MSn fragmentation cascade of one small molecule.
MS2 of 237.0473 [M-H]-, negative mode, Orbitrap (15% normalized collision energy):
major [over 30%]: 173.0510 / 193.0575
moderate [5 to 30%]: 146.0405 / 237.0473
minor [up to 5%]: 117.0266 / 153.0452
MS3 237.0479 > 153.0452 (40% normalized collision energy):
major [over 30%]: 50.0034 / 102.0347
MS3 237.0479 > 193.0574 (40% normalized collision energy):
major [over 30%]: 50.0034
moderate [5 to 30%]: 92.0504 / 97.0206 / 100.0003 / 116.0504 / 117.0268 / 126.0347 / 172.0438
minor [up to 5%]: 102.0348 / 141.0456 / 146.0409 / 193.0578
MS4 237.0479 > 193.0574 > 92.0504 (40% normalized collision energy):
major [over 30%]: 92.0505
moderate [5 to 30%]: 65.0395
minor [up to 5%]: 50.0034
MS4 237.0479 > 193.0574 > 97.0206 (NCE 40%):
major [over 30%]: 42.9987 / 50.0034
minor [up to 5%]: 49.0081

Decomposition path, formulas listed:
C11H7F2N2O2- -(CH2F2O2)-> C10H5N2-
C11H7F2N2O2- -(CO2)-> C10H7F2N2- -(C6H5F)-> C4H2FN2-
Question: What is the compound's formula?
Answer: C11H8F2N2O2
Question: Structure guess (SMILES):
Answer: c1cccc(-n2ncc(C(=O)O)c2C(F)F)c1
